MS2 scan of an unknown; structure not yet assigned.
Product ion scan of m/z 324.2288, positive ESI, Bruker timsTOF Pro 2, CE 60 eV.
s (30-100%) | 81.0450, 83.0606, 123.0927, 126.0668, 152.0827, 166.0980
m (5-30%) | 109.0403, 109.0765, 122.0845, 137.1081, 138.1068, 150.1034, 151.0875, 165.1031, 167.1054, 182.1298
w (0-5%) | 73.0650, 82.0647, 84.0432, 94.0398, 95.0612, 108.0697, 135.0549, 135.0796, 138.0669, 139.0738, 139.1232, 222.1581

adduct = [M+H]+
precursor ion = C17H30N3O3+
formula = C17H29N3O3
groups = ester; amide; methoxy; pyrazole
name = methyl 3-[(3-tert-butyl-1-methyl-1H-pyrazol-5-yl)formamido]-2,2,3-trimethylbutanoate
smiles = COC(=O)C(C)(C)C(C)(C)NC(=O)c1cc(C(C)(C)C)nn1C
